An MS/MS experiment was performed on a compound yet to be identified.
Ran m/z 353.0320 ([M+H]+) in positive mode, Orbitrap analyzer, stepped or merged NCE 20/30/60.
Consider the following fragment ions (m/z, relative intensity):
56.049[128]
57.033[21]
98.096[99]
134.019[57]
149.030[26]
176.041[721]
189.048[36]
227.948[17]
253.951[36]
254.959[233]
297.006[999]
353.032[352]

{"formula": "C15H17BrN2OS", "smiles": "CCCN(C(=O)CC)c1nc(-c2cccc(Br)c2)cs1"}
